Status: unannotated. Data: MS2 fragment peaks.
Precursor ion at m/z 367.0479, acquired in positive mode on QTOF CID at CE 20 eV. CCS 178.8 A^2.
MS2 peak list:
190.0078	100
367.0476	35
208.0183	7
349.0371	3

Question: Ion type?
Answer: [M+H]+
Question: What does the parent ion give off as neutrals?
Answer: H2O (water) to 349.0371
Question: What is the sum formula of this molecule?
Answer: C15H9F3N4O2S
Question: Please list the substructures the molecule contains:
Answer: amide, benzene ring, thiazole, pyrimidine, trifluoromethyl
Question: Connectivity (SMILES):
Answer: N(C(=O)c1csc(-c2ncccn2)n1)c1cccc(OC(F)(F)F)c1
